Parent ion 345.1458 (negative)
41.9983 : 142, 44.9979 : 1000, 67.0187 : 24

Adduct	[M+HCOO]-
Neutral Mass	300.1474
Formula	C17H20N2O3
Diagnostic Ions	41.9983 = cyanate
Smiles	c1(C)cc(C(=O)NCCCNC(=O)c2ccco2)ccc1C
Name	N-{3-[(3,4-dimethylbenzoyl)amino]propyl}-2-furamide
Instrument	Orbitrap ID-X
Collision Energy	60% (normalized)
